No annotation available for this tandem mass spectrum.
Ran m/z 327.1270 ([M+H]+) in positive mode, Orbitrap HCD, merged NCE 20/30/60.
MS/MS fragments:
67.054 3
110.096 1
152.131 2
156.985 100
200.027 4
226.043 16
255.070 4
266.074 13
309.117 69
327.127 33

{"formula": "C16H20ClFN2O2", "smiles": "O=C(c1c(F)cccc1Cl)N1CCN(CC(O)C2CC2)CC1"}
